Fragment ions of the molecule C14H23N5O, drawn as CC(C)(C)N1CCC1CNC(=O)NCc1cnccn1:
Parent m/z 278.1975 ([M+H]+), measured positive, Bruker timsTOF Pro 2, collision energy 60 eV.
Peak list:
HIGH (over 30%): 93.0450 [C5H5N2+]
MID (5 to 30%): 66.0343 [C4H4N+]; 70.0659 [C4H8N+]; 86.0963 [C5H12N+]; 110.0715 [C5H8N3+]
LOW (up to 5%): 68.0495 [C4H6N+]; 81.0447 [C4H5N2+]
